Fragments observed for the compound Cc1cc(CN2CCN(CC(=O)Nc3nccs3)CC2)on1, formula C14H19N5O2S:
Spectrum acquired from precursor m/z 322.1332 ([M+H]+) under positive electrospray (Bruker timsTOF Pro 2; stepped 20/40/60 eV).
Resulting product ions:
+++ (above 30% of base peak): 194.129 322.134 | ++ (5-30%): 70.065 82.066 96.045 97.076 98.084 110.060 111.092 151.087 | + (below 5%): 68.050 83.060 101.017 125.107
